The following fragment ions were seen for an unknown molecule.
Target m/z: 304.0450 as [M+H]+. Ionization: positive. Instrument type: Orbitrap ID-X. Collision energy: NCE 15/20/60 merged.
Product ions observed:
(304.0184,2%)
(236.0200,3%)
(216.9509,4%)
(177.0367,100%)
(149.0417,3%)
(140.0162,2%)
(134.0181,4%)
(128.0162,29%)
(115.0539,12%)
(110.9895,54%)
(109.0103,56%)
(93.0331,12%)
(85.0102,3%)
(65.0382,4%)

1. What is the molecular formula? C15H13NO2S2
2. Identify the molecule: N-[2-(furan-2-yl)-2-(thiophen-3-yl)ethyl]thiophene-2-carboxamide
3. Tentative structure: O=C(NCC(c1ccsc1)c1ccco1)c1cccs1
